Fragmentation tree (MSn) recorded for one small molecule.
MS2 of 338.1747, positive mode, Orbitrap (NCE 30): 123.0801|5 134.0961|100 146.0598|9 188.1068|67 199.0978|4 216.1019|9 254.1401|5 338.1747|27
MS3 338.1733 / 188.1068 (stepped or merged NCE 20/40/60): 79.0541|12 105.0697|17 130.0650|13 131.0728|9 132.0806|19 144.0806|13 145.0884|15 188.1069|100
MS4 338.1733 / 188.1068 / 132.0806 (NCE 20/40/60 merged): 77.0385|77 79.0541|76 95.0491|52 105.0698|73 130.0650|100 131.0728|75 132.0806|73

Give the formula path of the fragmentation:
C21H24NO3+, minus C9H10O2 gives C12H14NO+, minus C3H4O gives C9H10N+
{"adduct": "[M+H]+", "formula": "C21H23NO3", "smiles": "Cc1ccc(OC(=O)C2CC(=O)N(c3ccc(C)c(C)c3)C2)cc1C", "name": "3,4-dimethylphenyl 1-(3,4-dimethylphenyl)-5-oxo-3-pyrrolidinecarboxylate"}
